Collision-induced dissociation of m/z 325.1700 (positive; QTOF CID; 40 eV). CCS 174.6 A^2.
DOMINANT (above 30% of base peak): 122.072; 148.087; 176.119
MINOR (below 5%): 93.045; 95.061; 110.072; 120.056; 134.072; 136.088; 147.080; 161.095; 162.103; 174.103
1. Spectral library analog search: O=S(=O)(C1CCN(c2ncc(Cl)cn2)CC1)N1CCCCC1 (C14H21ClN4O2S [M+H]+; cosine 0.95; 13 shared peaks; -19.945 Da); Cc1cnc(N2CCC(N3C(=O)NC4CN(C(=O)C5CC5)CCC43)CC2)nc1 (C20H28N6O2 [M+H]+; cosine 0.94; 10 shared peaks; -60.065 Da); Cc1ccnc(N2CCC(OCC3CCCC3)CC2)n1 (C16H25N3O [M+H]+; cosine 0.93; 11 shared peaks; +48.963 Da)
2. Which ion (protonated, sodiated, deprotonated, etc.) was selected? [M+H]+
3. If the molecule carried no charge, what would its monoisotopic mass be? 324.1620
4. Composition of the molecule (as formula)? C15H24N4O2S
5. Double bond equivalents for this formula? 6
6. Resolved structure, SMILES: Cc1cnc(N2CCC(S(=O)(=O)N3CCCCC3)CC2)nc1
7. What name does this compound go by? 5-methyl-2-[4-(piperidine-1-sulfonyl)piperidin-1-yl]pyrimidine
